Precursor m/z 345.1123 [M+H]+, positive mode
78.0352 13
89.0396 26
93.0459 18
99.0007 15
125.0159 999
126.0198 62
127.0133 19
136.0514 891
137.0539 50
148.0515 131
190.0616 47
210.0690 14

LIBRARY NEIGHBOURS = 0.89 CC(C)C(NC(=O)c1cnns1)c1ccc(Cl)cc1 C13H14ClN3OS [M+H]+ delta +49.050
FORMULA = C17H17ClN4O2
PRECURSOR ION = C17H18ClN4O2+
FRAGMENTS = 190.0616 C9H8N3O2+, 136.0514 C6H6N3O+, 125.0159 C7H6Cl+
SMILES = CN(Cc1ccc(Cl)cc1)C(=O)CCn1nc2ccccn2c1=O
INSTRUMENT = Bruker timsTOF Pro 2
COLLISION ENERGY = 40 eV
CCS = 181.0
